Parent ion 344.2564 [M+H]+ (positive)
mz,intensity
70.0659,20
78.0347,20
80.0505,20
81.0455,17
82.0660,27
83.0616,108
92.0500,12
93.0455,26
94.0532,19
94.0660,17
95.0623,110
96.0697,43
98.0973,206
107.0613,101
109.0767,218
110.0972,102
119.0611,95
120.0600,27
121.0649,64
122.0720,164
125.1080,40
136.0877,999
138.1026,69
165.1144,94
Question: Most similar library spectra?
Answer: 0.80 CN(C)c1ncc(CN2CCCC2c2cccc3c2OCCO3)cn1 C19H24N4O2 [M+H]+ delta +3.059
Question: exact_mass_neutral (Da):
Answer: 343.2484
Question: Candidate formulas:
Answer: C18H29N7 (+2.0 ppm), C19H34FNO3 (-9.2 ppm), C18H34FN3S (+9.8 ppm); 11 CHNOPSFCl formulas within 10 ppm
Question: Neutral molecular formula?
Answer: C18H29N7
Question: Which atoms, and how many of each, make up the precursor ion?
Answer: C18H30N7+
Question: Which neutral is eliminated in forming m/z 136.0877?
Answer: C11H20N4
Question: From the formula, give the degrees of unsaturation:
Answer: 8
Question: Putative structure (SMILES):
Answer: c1(N(C)C)ncc(CNCC2CCCN(C)C2c2cncn2C)cn1
Question: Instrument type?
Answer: Bruker timsTOF Pro 2
Question: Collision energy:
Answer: 60 eV
Question: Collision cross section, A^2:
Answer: 179.4
